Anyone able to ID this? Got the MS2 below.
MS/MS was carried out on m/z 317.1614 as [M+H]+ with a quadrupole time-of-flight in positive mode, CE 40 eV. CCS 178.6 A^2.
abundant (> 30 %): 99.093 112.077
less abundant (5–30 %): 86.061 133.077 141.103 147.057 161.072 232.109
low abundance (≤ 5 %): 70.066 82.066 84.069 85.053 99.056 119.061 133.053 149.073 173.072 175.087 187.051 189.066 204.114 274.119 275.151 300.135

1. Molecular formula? C16H20N4O3
2. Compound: 4-[2-(7-methyl-5-oxo-1,4-diazepan-1-yl)acetyl]-1,2,3,4-tetrahydroquinoxalin-2-one
3. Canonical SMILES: c1cccc2c1NC(=O)CN2C(=O)CN1CCNC(=O)CC1C
